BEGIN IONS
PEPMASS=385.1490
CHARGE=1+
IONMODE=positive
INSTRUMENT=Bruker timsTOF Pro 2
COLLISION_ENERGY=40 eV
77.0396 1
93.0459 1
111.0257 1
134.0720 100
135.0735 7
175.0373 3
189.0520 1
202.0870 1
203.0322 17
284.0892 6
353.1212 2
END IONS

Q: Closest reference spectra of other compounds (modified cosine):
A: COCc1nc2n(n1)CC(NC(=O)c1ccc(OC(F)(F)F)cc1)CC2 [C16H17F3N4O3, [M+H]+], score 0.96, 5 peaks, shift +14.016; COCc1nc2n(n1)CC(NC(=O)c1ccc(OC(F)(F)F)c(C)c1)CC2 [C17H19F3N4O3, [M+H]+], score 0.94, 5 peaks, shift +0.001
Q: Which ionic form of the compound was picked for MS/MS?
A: [M+H]+
Q: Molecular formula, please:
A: C17H19F3N4O3
Q: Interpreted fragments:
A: 203.0322 C9H6F3O2+
Q: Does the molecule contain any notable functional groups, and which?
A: amide, methoxy, benzene ring, trifluoromethyl
Q: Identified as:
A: N-[2-(methoxymethyl)-5H,6H,7H,8H-[1,2,4]triazolo[1,5-a]pyridin-6-yl]-3-(2,2,2-trifluoroethoxy)benzamide
Q: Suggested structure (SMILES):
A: COCc1nc2n(n1)CC(NC(=O)c1cccc(OCC(F)(F)F)c1)CC2
